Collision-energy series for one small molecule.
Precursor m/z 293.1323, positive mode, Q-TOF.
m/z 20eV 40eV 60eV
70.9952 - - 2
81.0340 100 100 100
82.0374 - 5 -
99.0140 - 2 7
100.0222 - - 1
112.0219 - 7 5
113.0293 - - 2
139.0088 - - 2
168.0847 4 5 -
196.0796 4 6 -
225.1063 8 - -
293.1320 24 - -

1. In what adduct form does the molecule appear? [M+H]+
2. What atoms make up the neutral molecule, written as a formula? C15H20N2O2S
3. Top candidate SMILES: CC(C)CCc1csc(CC(=O)NCc2ccco2)n1
